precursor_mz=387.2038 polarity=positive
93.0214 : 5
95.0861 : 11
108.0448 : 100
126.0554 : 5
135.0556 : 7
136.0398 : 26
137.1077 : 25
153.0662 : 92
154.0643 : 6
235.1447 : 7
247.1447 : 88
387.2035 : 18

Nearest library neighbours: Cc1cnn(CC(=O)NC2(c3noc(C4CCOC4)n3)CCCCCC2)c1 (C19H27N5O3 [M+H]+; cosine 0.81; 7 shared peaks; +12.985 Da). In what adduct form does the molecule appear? [M+H]+. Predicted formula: C20H26N4O4. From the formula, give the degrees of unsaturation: 10. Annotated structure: COc1ccnc(C(=O)NC2(c3noc(C4CCCO4)n3)CCCCCC2)c1. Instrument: Bruker timsTOF Pro 2. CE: stepped 20/40/60 eV. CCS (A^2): 195.9.
